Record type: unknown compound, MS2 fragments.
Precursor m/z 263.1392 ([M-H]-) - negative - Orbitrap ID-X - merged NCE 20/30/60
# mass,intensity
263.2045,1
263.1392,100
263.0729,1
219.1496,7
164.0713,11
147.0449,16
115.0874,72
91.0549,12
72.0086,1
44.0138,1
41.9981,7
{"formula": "C14H20N2O3", "smiles": "CC(C)C(N)C(=O)NC(Cc1ccccc1)C(=O)O", "name": "H-val-phe-oh"}
